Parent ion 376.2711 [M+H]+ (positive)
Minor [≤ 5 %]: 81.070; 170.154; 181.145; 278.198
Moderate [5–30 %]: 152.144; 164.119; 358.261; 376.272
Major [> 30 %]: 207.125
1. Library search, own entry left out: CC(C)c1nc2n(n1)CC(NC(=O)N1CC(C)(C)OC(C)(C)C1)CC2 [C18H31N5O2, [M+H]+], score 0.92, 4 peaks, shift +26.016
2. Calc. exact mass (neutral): 375.2634
3. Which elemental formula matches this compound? C20H33N5O2
4. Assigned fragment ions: 358.261 C20H32N5O+; 207.125 C10H15N4O+; 164.119 C9H14N3+; 152.144 C10H18N+
5. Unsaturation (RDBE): 7
6. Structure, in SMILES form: CC(C)c1nnc2n1CC(NC(=O)N1CC(C)(C)OC3(CCCC3)C1)CC2
7. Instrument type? Bruker timsTOF Pro 2
8. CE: 40 eV
9. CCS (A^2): 196.2
